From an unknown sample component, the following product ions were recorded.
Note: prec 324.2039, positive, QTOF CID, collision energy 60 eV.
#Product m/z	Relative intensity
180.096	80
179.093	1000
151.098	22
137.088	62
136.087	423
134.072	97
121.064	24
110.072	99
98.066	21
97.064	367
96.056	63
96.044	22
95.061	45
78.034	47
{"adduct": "[M+H]+", "formula": "C15H25N5O3", "smiles": "COCC1(C)CN(C(=O)NC2CCc3nc(C)nn3C2)CCO1"}
